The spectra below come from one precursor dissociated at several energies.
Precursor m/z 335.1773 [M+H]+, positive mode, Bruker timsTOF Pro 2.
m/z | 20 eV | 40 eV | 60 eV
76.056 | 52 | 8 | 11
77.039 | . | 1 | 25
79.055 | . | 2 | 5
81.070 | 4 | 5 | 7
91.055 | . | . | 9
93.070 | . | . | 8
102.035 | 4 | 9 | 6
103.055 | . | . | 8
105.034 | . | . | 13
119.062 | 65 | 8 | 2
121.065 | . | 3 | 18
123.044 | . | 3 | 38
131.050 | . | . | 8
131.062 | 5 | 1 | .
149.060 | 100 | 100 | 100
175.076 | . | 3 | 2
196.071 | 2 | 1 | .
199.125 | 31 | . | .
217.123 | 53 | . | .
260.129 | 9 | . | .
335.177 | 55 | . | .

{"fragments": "217.123 C14H17O2+, 199.125 C10H16FN2O+, 149.060 C9H9O2+, 123.044 C7H7O2+, 121.065 C8H9O+, 119.062 C4H8FN2O+, 105.034 C7H5O+, 77.039 C6H5+", "formula": "C18H23FN2O3", "smiles": "c12cc(C3(CNC(=O)N4CC(F)C4)CCCC3)ccc1OCCO2"}
